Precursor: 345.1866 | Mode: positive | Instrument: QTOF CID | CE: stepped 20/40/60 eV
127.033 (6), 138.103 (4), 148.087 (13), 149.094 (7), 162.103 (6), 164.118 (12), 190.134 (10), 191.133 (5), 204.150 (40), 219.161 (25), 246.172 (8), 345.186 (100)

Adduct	[M+H]+
Formula	C17H24N6S
Fragments	219.161 C12H19N4+; 204.150 C12H18N3+; 190.134 C11H16N3+; 164.118 C9H14N3+; 148.087 C8H10N3+
Smiles	c12nnc(C3CCCN(c4nc(C5CC5)ns4)C3)n1CCCCC2
